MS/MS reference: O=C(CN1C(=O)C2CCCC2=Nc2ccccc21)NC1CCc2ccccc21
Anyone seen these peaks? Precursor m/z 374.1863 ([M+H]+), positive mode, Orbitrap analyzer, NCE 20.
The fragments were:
117.0697 , 100 / 213.1021 , 31 / 241.0969 , 63 / 258.1234 , 67
